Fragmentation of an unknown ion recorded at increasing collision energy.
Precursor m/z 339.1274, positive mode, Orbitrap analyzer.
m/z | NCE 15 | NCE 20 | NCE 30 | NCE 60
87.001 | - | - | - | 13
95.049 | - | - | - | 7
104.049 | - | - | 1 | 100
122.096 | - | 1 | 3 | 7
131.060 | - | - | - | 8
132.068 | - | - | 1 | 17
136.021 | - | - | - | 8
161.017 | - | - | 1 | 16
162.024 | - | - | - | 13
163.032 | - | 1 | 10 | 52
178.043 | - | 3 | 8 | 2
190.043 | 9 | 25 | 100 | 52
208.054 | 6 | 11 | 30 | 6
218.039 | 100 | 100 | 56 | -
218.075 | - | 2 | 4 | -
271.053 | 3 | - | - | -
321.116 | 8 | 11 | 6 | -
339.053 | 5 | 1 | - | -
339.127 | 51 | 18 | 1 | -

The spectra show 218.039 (C10H8N3OS+) as the strongest signal at low energy, with 104.049 (C7H6N+) taking its place at high energy.
1. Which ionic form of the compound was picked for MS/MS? [M+H]+
2. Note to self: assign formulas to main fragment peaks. 321.116 C18H17N4S+; 218.039 C10H8N3OS+; 190.043 C9H8N3S+; 161.017 C8H5N2S+; 104.049 C7H6N+
3. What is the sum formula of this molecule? C18H18N4OS
4. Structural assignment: Cc1ccc(NC(=O)CSc2ncn(-c3ccccc3)n2)c(C)c1
